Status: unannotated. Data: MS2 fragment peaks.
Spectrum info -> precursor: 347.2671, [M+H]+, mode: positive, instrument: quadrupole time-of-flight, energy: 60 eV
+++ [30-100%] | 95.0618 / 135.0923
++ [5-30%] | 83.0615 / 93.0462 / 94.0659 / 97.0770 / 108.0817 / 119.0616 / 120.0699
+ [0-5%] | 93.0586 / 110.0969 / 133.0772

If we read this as [M+H]+, the neutral should be 347.2671 - 1.0073 = 346.2598 Da.
Exam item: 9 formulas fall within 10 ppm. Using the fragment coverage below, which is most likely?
C19H33F3N2 +0.7 ppm, 74%
C17H30N8 +1.4 ppm, 100%
C14H31FN8O -1.9 ppm, 80%
C21H34N2O2 -6.4 ppm, 100%
C14H34N8S -8.3 ppm, 74%
Tie-break: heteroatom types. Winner C17H30N8 (+1.4 ppm, RDBE 7); runner-up C21H34N2O2 needs more element kinds.
Formulas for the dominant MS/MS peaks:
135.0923 C8H11N2+, loss of C9H20N6
120.0699 C7H8N2+, loss of C10H23N6
119.0616 C7H7N2+, loss of C10H24N6
108.0817 C7H10N+, loss of C10H21N7
97.0770 C5H9N2+, loss of C12H22N6
95.0618 C5H7N2+, loss of C12H24N6
94.0659 C6H8N+, loss of C11H23N7
93.0462 C5H5N2+, loss of C12H26N6
83.0615 C4H7N2+, loss of C13H24N6
Fragment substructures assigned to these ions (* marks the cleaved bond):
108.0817 *CC1CCCN(C)C1*
97.0770 *C(*)c1cnn(C)c1
95.0618 *C(*)c1cnn(C)c1
94.0659 *C1CCCN(C)C1*
All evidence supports C17H30N8 with the connectivity CCCn1nnnc1CN(C)CC1CCCN(C)C1c1cnn(C)c1.
